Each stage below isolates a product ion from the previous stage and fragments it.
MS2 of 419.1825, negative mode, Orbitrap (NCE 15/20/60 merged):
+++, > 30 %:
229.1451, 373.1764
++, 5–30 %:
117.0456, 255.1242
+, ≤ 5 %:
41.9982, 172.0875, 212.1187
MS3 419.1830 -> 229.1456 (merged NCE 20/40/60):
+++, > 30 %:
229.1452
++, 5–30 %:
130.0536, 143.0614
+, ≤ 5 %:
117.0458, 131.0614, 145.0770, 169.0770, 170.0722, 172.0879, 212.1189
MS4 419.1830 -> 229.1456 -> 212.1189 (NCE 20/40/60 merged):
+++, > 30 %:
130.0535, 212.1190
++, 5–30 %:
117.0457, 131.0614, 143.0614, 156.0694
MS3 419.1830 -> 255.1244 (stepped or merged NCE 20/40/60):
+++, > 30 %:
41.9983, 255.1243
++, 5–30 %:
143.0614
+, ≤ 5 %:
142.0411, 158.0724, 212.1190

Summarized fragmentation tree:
C22H23N6O3- -(C9H6N2O3)-> C13H17N4- -(H3N)-> C13H14N3-
C22H23N6O3- -(C8H8N2O2)-> C14H15N4O-
- Precursor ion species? [M+HCOO]-
- MolecularFormula: C21H22N6O
- Structure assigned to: Glasdegib
- Resolved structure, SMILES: C(=O)(Nc1ccc(C#N)cc1)NC1CCN(C)C(c2nc3ccccc3[nH]2)C1
